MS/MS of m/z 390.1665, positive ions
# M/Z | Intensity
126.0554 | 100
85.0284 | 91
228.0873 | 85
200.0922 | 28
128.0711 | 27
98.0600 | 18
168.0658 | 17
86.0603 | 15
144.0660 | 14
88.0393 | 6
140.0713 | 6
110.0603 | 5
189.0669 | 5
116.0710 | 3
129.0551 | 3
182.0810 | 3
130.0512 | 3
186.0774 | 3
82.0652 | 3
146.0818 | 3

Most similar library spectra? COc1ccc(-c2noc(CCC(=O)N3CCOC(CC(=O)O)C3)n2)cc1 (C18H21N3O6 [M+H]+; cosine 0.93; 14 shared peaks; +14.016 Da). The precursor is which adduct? [M+H]+. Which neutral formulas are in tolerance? C10H25FN7O6P (+1.1 ppm), C19H23N3O6 (+1.4 ppm), C22H28ClNOS (+3.1 ppm), C13H25F2N3O8 (-4.5 ppm), C22H25F2NOS (-8.4 ppm); 100 CHNOPSFCl formulas within 10 ppm. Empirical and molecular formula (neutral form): C19H23N3O6. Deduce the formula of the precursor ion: C19H24N3O6+. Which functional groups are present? carboxylic acid, amide, benzene ring, morpholine. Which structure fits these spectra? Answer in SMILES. CCOc1ccc(-c2noc(CCC(=O)N3CCOC(CC(=O)O)C3)n2)cc1. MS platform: Bruker timsTOF Pro 2. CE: 40 eV. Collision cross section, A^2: 199.3.
